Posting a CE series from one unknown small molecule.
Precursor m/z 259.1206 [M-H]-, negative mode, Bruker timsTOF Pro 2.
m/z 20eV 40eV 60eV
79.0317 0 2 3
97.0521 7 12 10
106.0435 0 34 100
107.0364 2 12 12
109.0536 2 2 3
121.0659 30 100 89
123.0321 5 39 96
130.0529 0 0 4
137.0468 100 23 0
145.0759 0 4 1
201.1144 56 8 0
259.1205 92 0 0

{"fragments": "201.1144 C11H13N4-, 137.0468 C5H5N4O-, 123.0321 C4H3N4O-, 121.0659 C8H9O-, 107.0364 C4H3N4-, 97.0521 C3H5N4-", "formula": "C13H16N4O2", "smiles": "CCc1ccc(OCC(=O)Nc2n[nH]c(C)n2)cc1"}
